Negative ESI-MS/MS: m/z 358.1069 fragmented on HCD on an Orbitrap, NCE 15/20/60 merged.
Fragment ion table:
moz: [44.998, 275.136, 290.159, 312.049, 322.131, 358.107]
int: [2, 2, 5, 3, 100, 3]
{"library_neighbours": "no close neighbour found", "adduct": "[M+Cl]-", "neutral_mass": "323.1382", "formula": "C17H17N5O2", "precursor_ion": "C17H17ClN5O2-", "neutral_losses": "ClH (hydrogen chloride) to 322.131", "smiles": "COC(C(=O)Nc1cccc(-c2nnnn2C)c1)c1ccccc1"}
